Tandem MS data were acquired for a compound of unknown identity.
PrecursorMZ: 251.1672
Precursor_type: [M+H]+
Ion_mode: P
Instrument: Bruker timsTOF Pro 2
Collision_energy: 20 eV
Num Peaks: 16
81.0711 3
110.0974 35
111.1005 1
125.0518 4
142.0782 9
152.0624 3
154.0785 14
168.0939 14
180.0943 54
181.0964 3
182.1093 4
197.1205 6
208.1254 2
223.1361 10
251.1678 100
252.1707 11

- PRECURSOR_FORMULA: C13H20FN4+
- The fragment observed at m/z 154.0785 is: C7H9FN3+
- Neutral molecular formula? C13H19FN4
- how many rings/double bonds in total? 6
- Which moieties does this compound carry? secondary amine, aniline nitrogen, pyrimidine, aryl fluoride
- What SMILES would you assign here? CCc1ncnc(N2CC(NC3CCC3)C2)c1F
